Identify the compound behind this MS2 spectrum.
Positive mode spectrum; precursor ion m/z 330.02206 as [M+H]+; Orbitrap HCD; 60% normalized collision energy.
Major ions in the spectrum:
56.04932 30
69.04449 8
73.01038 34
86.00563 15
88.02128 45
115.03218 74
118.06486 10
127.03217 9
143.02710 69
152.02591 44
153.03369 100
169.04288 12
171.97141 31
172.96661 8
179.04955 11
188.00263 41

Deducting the [M+H]+ adduct from the precursor gives 330.02206 - 1.0073 = 329.0148 Da.
5 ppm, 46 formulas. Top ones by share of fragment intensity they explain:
C10H9FN5O3PS 0.0 ppm, 100%
C12H13ClN3O2PS -2.1 ppm, 100%
C13H13Cl2N3OS -2.6 ppm, 100%
Candidate C13H13Cl2N3OS preferred (-2.6 ppm, RDBE 8); candidates such as C10H9FN5O3PS achieve the same coverage only with more heteroatom kinds.
Sub-formulas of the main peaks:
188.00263 C8H8Cl2N+, loss of C5H6N2OS
171.97141 C7H4Cl2N+, loss of C6H10N2OS
169.04288 C7H9N2OS+, loss of C6H5Cl2N
152.02591 C8H7ClN+, loss of C5H7ClN2OS
143.02710 C5H7N2OS+, loss of C8H7Cl2N
118.06486 C8H8N+, loss of C5H6Cl2N2OS
115.03218 C4H7N2S+, loss of C9H7Cl2NO
86.00563 C3H4NS+, loss of C10H10Cl2N2O
56.04932 C3H6N+, loss of C10H8Cl2N2OS
Proposed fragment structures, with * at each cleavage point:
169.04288 *CCN(CC*)C1=NC(=O)CS1
Annotated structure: 2-[4-(3,4-dichlorophenyl)-1-piperazinyl]-1,3-thiazol-4(5H)-one (C13H13Cl2N3OS), Clc1ccc(N2CCN(C3=NC(=O)CS3)CC2)cc1Cl
